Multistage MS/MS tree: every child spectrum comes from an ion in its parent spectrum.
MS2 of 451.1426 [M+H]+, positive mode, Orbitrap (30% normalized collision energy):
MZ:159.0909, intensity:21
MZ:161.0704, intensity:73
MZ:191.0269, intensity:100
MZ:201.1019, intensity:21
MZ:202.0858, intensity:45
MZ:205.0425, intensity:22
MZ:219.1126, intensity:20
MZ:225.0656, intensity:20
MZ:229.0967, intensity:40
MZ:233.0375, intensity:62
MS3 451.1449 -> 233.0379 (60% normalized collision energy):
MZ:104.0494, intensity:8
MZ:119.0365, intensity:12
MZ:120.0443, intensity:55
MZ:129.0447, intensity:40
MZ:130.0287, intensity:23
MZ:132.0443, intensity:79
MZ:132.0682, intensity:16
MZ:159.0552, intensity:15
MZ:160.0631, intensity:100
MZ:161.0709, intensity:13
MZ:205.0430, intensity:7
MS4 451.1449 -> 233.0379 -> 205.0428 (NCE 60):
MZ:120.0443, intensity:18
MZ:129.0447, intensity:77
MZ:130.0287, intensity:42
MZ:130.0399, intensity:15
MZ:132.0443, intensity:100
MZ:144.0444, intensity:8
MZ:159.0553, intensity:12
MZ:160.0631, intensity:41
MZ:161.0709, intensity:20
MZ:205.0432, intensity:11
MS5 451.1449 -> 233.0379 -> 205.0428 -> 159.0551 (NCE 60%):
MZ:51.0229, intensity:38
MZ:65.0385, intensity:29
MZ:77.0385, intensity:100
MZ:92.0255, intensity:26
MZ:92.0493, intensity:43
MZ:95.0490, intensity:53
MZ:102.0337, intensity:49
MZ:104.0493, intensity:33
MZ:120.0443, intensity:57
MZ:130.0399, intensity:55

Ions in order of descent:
C23H23N4O4S+ -(C12H14N2O2)-> C11H9N2O2S+ -(CO)-> C10H9N2OS+ -(CH2S)-> C9H7N2O+
formula	C23H22N4O4S
smiles	COC(=O)C(Cc1c[nH]c2ccccc12)NC(=O)CSCc1nc(=O)c2ccccc2[nH]1
